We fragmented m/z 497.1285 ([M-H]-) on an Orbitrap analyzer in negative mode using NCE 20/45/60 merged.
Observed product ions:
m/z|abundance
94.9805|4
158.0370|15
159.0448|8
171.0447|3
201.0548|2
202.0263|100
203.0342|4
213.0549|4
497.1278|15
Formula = C22H26O13
Class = Organooxygen compounds / Carbohydrates and carbohydrate conjugates
Smiles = O=C(O)c1cc(OC2OC(COC3OCC(O)C(O)C3O)C(O)C(O)C2O)c2ccccc2c1O
